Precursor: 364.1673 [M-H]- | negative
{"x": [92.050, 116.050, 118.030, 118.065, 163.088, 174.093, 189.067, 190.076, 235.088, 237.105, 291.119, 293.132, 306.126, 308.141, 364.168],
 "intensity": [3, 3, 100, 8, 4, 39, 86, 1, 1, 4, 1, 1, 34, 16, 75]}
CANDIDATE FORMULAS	C14H23N9OS (-0.1 ppm), C21H23N3O3 (+1.7 ppm), C9H23F4N9S (+3.4 ppm), C15H24N7O2P (+4.6 ppm); 55 CHNOPSFCl formulas within 10 ppm
FORMULA	C21H23N3O3
SMILES	CCNC(=O)c1cccc(NC(=O)c2ccc3c(c2)CCN3C(=O)CC)c1
INSTRUMENT	Bruker timsTOF Pro 2
COLLISION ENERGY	40 eV
CCS	204.0
